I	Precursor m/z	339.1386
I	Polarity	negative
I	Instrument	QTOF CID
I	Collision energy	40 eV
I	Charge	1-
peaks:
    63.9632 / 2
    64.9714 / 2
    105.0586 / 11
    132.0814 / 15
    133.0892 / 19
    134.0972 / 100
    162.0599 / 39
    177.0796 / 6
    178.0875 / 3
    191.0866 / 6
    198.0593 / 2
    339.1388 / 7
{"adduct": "[M-H]-", "neutral_mass": "340.1457", "formula": "C16H24N2O4S", "rdbe": "6", "smiles": "CN(c1cccc(CCC(=O)O)c1)S(=O)(=O)N1CCCCCC1"}
